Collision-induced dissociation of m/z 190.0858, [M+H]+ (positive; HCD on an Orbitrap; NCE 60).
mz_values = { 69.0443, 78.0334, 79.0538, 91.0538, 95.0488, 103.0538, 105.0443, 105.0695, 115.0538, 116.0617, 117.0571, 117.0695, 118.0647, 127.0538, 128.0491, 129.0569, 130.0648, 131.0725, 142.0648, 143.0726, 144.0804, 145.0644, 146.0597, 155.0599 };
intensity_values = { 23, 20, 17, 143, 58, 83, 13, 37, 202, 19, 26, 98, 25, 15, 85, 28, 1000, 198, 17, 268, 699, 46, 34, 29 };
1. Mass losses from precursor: CH2O2 (formic acid (or H2O + CO)) to 144.0804; C2H4O2 (acetic acid) to 130.0648
2. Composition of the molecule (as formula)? C11H11NO2
3. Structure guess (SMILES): Cc1cc2ccccc2n1CC(=O)O
